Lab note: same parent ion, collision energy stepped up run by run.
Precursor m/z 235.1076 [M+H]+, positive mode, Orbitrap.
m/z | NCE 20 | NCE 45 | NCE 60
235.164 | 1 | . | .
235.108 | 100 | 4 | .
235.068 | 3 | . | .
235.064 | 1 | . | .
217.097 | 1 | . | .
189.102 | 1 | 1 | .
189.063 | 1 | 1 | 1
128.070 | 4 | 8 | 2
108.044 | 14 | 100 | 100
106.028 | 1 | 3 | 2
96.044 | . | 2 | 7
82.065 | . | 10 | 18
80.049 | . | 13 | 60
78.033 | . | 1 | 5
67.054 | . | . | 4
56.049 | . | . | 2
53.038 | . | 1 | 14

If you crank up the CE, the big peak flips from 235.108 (C12H15N2O3+) to 108.044 (C6H6NO+).
{"formula": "C12H14N2O3", "smiles": "O=C(O)C1CCN(C(=O)c2cccnc2)CC1"}
